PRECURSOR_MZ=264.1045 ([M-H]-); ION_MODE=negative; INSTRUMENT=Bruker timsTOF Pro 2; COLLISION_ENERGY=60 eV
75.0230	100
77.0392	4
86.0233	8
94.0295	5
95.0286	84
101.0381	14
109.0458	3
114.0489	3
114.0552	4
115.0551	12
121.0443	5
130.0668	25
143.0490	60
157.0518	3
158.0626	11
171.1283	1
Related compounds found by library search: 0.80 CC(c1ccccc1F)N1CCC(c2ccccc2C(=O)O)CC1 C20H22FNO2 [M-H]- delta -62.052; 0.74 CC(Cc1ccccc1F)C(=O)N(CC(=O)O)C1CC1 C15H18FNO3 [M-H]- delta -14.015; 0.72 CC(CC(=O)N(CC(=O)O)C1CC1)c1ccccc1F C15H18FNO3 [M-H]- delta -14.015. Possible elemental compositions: C14H16FNO3 (+1.3 ppm), C10H15N7S (+3.1 ppm), C8H17FN5O2P (+5.2 ppm), C9H16F5NO2 (+6.2 ppm), C12H16ClN5 (+8.9 ppm); 17 CHNOPSFCl formulas within 10 ppm. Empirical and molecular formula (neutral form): C14H16FNO3. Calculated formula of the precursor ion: C14H15FNO3-. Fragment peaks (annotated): 101.0381 C8H5-, 95.0286 C6H4F-, 75.0230 C6H3-. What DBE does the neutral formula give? 7. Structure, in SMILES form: c1ccc(CCC(=O)N(CC(=O)O)C2CC2)c(F)c1.
